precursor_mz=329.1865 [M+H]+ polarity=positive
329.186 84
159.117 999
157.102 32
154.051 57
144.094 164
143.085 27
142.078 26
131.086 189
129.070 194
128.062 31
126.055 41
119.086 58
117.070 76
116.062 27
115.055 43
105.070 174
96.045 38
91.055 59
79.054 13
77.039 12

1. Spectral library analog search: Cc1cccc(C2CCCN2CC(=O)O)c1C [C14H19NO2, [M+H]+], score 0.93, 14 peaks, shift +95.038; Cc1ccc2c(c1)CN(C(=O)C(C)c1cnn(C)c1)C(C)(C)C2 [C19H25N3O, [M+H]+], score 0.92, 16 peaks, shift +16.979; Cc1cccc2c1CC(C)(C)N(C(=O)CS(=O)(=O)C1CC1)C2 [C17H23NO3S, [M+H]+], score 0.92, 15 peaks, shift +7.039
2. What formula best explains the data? C19H24N2O3
3. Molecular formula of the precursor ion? C19H25N2O3+
4. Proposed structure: c1c(COCC(=O)N2Cc3cc(C)ccc3CC2(C)C)noc1C
5. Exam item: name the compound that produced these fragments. 2-[(5-methyl-1,2-oxazol-3-yl)methoxy]-1-(3,3,7-trimethyl-1,2,3,4-tetrahydroisoquinolin-2-yl)ethan-1-one
6. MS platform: Bruker timsTOF Pro 2
7. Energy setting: stepped 20/40/60 eV
8. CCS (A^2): 181.6
